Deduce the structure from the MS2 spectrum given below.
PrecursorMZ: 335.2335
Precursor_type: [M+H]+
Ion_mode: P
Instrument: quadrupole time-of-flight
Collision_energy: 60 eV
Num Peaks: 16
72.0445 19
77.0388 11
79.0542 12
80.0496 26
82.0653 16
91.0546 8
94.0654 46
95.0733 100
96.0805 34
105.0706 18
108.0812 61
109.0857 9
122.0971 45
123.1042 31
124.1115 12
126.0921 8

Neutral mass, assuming [M+H]+: 335.2335 - 1.0073 = 334.2262 Da.
Mass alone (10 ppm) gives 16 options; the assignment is C19H30N2O3, error +1.7 ppm, RDBE 6.
The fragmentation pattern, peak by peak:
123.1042 C8H13N+, loss of C11H18NO3
122.0971 C8H12N+, loss of C11H19NO3
108.0812 C7H10N+, loss of C12H21NO3
95.0733 C6H9N+, loss of C13H22NO3
94.0654 C6H8N+, loss of C13H23NO3
Note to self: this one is Cc1ccc(C)c(OCCN2CCCC(O)(CC(=O)N(C)C)C2)c1, C19H30N2O3.
